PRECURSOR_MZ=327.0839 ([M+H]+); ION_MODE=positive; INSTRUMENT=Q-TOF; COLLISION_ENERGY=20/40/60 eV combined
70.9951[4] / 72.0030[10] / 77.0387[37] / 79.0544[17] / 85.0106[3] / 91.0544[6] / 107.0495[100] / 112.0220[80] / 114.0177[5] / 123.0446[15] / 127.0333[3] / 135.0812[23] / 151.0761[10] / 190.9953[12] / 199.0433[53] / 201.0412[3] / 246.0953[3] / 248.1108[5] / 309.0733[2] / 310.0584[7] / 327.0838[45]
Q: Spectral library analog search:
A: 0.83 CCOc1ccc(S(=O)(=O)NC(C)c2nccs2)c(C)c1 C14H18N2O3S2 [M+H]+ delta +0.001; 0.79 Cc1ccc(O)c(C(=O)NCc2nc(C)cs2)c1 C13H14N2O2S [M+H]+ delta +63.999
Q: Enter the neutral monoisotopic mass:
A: 326.0759
Q: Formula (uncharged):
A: C14H18N2O3S2
Q: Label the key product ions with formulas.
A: 199.0433 C9H11O3S+; 135.0812 C9H11O+; 112.0220 C5H6NS+; 107.0495 C7H7O+; 77.0387 C6H5+
Q: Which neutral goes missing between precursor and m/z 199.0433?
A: C5H8N2S
Q: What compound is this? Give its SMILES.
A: CCOc1ccc(S(=O)(=O)NCc2nc(C)cs2)c(C)c1
Q: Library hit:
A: 4-ethoxy-2-methyl-N-[(4-methyl-1,3-thiazol-2-yl)methyl]benzene-1-sulfonamide
